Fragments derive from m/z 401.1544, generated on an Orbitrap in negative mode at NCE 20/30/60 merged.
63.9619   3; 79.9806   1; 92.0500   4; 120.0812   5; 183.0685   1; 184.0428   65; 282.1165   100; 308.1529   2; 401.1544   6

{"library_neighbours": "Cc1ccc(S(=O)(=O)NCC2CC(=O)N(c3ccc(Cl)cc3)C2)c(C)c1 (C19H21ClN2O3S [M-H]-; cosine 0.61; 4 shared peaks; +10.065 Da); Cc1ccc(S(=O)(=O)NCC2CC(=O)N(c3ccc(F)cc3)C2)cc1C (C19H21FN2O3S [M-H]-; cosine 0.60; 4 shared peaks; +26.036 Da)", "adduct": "[M-H]-", "formula": "C21H26N2O4S", "smiles": "Cc1ccc(C)c(S(=O)(=O)NC2CCCC(OC(=O)Nc3ccccc3)C2)c1"}
